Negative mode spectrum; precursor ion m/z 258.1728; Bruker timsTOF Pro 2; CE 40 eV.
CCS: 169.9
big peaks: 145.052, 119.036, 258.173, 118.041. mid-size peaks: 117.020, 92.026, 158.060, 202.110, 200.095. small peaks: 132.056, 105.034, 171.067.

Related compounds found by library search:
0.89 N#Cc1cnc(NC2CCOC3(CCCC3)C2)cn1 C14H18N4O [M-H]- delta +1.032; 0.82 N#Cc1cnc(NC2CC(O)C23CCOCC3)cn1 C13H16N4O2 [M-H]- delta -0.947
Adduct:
[M-H]-
Formula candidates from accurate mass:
C14H21N5 (+1.5 ppm), C11H22FN5O (-2.9 ppm), C13H26ClN3 (-5.6 ppm), C13H25NO4 (+6.6 ppm)
Best-fit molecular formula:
C14H21N5
Please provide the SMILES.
CCCCN1CCC(Nc2cnc(C#N)cn2)CC1
